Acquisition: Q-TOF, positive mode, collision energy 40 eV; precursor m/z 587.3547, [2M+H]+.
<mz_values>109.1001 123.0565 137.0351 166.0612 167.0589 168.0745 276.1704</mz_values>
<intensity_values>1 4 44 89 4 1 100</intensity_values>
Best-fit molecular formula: C15H23N3O3
Which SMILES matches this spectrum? CC(C)(CNC(=O)c1cc(C(N)=O)c[nH]1)C1(O)CCCC1
What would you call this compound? N2-[2-(1-hydroxycyclopentyl)-2-methylpropyl]-1H-pyrrole-2,4-dicarboxamide
